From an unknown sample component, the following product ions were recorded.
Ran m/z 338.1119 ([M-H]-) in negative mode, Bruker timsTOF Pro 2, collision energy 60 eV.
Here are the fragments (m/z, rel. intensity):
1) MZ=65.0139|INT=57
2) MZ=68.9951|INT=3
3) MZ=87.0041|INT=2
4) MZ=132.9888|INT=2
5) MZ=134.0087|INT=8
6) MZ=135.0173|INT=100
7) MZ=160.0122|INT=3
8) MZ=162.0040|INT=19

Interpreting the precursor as [M-H]- gives M = 338.1119 + 1.0073, i.e. 339.1192 Da.
Searched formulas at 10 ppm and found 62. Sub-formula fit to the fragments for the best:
C16H16F3N3O2 -0.8 ppm, 100%
C9H13F4N9O +3.7 ppm, 100%
C13H17F4N3O3 -4.2 ppm, 100%
C16H16F3N3O2 and C9H13F4N9O explain the fragments about equally well. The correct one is C16H16F3N3O2 (-0.8 ppm, RDBE 9).
Assigned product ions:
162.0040 C5HF3N2O-, loss of C11H14NO
135.0173 C4H2F3N2-, loss of C12H13NO2
134.0087 C4HF3N2-, loss of C12H14NO2
68.9951 CF3-, loss of C15H15N3O2
65.0139 C3HN2-, loss of C13H14F3NO2
Observed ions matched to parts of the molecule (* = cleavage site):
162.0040 *C(=O)c1cc(C(F)(F)F)n[nH]1
135.0173 *c1cc(C(F)(F)F)n[nH]1
134.0087 *c1cc(C(F)(F)F)n[nH]1
68.9951 *C(F)(F)F
The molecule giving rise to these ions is O=C(c1cc(C(F)(F)F)n[nH]1)N1CCC(CO)(c2ccccc2)C1 (C16H16F3N3O2).
